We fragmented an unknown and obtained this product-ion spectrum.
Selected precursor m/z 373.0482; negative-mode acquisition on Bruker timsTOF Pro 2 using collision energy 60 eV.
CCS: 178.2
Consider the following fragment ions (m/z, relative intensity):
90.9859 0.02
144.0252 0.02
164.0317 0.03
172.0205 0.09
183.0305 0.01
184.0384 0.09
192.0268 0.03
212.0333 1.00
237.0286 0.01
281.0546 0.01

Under [M-H]-, neutral M equals 373.0482 + 1.0073 = 374.0555 Da.
Taking C15H13F3N2O4S from the 186 candidates at 10 ppm (+1.8 ppm error, RDBE 9).
My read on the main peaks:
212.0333 C10H5F3NO-, loss of C5H7NO3S
192.0268 C10H4F2NO-, loss of C5H8FNO3S
184.0384 C9H5F3N-, loss of C6H7NO4S
172.0205 C10H3FNO-, loss of C5H9F2NO3S
164.0317 C9H4F2N-, loss of C6H8FNO4S
Portions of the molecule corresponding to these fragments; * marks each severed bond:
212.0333 *c1cc2ccc(C(F)(F)F)cc2[nH]c1=O
Structure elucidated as O=C(c1cc2ccc(C(F)(F)F)cc2[nH]c1=O)N1CCS(=O)(=O)CC1; its formula is C15H13F3N2O4S.
